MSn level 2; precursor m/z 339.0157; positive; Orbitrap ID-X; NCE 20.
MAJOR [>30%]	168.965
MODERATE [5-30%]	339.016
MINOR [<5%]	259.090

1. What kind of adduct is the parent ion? [M+H]+
2. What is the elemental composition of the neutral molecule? C14H15BrN2OS
3. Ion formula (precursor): C14H16BrN2OS+
4. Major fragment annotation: 259.090 C14H15N2OS+, 168.965 C7H6Br+
5. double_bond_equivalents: 8
6. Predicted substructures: thioether, benzene ring, pyrimidine, aryl bromide
7. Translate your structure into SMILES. c1cc(CSc2nc(=O)c(CC)c(C)[nH]2)ccc1Br
